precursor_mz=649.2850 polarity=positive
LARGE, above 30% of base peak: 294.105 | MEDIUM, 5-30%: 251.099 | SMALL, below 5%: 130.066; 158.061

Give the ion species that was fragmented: [2M+H]+. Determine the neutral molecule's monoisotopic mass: 324.1386. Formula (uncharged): C18H17FN4O. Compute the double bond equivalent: 12. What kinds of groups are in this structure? amide; secondary amine; benzene ring; pyrazole; aryl fluoride. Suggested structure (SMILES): CNCc1cccc(NC(=O)c2ccn(-c3ccc(F)cc3)n2)c1. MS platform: Bruker timsTOF Pro 2. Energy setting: 60 eV. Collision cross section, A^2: 262.6.
